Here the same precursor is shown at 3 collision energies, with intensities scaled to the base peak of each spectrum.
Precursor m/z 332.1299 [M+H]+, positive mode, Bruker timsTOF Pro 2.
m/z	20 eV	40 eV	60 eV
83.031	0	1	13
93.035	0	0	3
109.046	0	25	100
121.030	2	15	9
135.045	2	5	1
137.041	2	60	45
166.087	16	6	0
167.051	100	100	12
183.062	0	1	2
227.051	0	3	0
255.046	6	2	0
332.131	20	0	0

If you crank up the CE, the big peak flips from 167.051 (C9H8FO2+) to 109.046 (C7H6F+).
1. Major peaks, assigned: 167.051 C9H8FO2+; 137.041 C8H6FO+; 109.046 C7H6F+
2. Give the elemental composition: C18H18FNO4
3. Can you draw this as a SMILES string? COC(=O)c1cc(F)ccc1COc1ccc(C(=O)N(C)C)cc1
